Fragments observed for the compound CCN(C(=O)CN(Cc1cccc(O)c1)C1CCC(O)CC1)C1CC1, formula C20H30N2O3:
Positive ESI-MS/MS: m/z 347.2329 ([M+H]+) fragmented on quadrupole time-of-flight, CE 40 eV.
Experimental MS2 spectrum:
mz,intensity
77.039,3
81.070,4
86.097,7
107.050,100
136.076,27
234.150,9
